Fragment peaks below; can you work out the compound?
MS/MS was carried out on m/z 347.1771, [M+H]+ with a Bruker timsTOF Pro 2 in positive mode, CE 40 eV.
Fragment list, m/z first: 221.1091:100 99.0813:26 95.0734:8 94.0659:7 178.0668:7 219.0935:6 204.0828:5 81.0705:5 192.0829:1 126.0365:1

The [M+H]+ assignment implies a neutral mass of 347.1771 - 1.0073 = 346.1698 Da.
Elemental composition C19H23FN2O3 (+1.6 ppm, RDBE 9), picked from 55 formulas within 10 ppm.
Fragment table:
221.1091 C12H14FN2O+, loss of C7H10O2
219.0935 C12H12FN2O+, loss of C7H12O2
204.0828 C12H11FNO+, loss of C7H13NO2
178.0668 C10H9FNO+, loss of C9H15NO2
99.0813 C6H11O+, loss of C13H13FN2O2
95.0734 C6H9N+, loss of C13H15FNO3
81.0705 C6H9+, loss of C13H15FN2O3
Assign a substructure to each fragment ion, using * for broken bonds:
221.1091 *N1CCC(c2noc3cc(F)ccc23)CC1
219.0935 *N1CCC(c2noc3cc(F)ccc23)CC1
204.0828 *CCC(CC*)c1noc2cc(F)ccc12
99.0813 *C1CCOCC1C
Assigned: 6-fluoro-3-[1-(3-methyloxane-4-carbonyl)piperidin-4-yl]-1,2-benzoxazole / C19H23FN2O3 / CC1COCCC1C(=O)N1CCC(c2noc3cc(F)ccc23)CC1
